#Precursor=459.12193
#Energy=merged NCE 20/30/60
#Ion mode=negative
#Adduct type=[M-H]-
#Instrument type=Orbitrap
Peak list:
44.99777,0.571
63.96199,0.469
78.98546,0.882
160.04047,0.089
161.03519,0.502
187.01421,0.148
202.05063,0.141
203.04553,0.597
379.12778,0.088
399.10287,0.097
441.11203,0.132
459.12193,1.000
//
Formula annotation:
C22H24N2O7S
Losses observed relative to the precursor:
H2O (water) to 441.11203
Compound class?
Isoindoles and derivatives / Isoindolines
Which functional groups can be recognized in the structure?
amide; imide; sulfone; methoxy; benzene ring
Deduced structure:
CCOc1cc(C(CS(C)(=O)=O)N2C(=O)c3cccc(NC(C)=O)c3C2=O)ccc1OC
Putative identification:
Apremilast
